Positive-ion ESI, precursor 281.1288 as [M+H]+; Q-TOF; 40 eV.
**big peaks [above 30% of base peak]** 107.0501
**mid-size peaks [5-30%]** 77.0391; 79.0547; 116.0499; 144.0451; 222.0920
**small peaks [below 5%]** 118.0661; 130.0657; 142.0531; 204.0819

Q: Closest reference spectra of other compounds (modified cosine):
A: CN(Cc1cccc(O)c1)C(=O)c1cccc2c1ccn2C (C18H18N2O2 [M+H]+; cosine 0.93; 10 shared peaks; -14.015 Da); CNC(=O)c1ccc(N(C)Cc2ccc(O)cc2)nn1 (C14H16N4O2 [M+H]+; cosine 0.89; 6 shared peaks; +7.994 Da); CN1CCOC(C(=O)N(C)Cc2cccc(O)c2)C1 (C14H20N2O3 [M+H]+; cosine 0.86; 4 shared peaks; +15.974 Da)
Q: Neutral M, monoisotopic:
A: 280.1212
Q: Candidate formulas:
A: C10H16N8S (-1.2 ppm), C17H16N2O2 (+1.2 ppm), C12H19F3N2S (-2.1 ppm), C16H21ClO2 (-5.3 ppm), C10H21N2O5P (+9.7 ppm); 25 CHNOPSFCl formulas within 10 ppm
Q: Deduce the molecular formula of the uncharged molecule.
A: C17H16N2O2
Q: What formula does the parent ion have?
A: C17H17N2O2+
Q: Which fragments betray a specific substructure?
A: 77.0391 = phenyl
Q: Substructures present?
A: amide, phenol, benzene ring, indole
Q: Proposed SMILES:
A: CN(Cc1cccc(O)c1)C(=O)c1cccc2[nH]ccc12
Q: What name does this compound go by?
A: N-[(3-hydroxyphenyl)methyl]-N-methyl-1H-indole-4-carboxamide
